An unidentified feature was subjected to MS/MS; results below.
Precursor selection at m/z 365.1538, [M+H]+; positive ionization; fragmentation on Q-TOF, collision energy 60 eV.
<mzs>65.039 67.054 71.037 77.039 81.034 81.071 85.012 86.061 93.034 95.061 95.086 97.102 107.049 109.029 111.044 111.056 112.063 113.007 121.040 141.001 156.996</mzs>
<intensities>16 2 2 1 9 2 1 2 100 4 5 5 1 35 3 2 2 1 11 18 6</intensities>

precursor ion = C18H25N2O4S+
fragments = 156.996 C6H5O3S+, 141.001 C6H5O2S+, 97.102 C7H13+, 95.086 C7H11+, 95.061 C5H7N2+, 93.034 C6H5O+, 81.034 C5H5O+, 65.039 C5H5+
formula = C18H24N2O4S
smiles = Cc1noc(NS(=O)(=O)c2ccc(OCC3CCCCC3)cc2)c1C
